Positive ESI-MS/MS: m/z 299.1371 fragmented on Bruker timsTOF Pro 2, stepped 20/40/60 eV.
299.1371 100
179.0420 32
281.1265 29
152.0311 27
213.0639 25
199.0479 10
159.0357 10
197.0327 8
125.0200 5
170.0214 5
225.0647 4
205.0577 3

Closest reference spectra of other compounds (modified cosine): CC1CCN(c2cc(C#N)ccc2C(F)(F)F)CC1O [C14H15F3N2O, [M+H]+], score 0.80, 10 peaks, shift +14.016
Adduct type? [M+H]+
Composition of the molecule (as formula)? C15H17F3N2O
Elemental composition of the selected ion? C15H18F3N2O+
Peak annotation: 281.1265 C15H16F3N2+; 213.0639 C10H8F3N2+; 199.0479 C9H6F3N2+; 179.0420 C9H5F2N2+; 152.0311 C8H4F2N+
Neutral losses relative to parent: H2O (water) to 281.1265
Total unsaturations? 7
Annotated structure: CC1(CO)CCN(c2cc(C#N)ccc2C(F)(F)F)CC1
